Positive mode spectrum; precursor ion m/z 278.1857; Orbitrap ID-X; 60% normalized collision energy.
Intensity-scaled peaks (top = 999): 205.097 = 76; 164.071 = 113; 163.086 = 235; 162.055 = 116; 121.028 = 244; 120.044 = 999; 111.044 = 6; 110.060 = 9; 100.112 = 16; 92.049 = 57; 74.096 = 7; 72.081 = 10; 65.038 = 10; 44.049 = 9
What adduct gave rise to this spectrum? [M+H]+. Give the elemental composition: C15H23N3O2. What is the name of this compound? N-Acetylprocainamide. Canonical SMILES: CCN(CC)CCNC(=O)c1ccc(NC(C)=O)cc1.
